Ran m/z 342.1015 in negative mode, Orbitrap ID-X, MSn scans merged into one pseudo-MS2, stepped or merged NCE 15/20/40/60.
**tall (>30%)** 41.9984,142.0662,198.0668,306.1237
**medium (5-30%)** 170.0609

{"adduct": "[M+Cl]-", "formula": "C18H17N3O2", "fragments": "306.1237 C18H16N3O2-, 198.0668 C11H8N3O-, 41.9984 CNO-", "neutral_losses": "ClH (hydrogen chloride) to 306.1237", "smiles": "Cc1cc(NNC(=O)OCc2ccccc2)c2ccccc2n1", "name": "benzyl 2-(2-methyl-4-quinolinyl)hydrazinecarboxylate"}
